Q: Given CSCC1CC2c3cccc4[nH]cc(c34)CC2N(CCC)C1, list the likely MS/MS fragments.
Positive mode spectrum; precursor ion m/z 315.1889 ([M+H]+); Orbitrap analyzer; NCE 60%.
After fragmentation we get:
strong (>30%): 61.0105 72.0806 154.0649 167.0728 168.0807 180.0806 192.0805 193.0885 208.1119
medium (5-30%): 130.0650 155.0727 165.0699 179.0854 181.0881 182.0964 194.0962
